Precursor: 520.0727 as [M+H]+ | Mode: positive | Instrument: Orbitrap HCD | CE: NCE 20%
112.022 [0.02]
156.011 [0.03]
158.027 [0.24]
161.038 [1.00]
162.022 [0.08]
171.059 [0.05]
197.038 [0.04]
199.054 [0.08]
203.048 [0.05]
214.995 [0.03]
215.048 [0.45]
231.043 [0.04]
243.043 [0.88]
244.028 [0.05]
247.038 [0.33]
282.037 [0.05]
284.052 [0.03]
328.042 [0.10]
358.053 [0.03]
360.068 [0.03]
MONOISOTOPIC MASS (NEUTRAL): 519.0665. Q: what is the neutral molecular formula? C16H21N7O7S3. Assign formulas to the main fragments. 243.043 C9H11N2O4S+, 215.048 C8H11N2O3S+, 161.038 C5H9N2O2S+. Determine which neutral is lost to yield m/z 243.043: C7H11N5O3S2. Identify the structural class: Lactams / Beta lactams. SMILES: COC1(NC(=O)CSCC(N)C(=O)O)C(=O)N2C(C(=O)O)=C(CSc3nnnn3C)CSC21. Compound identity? Cefminox.
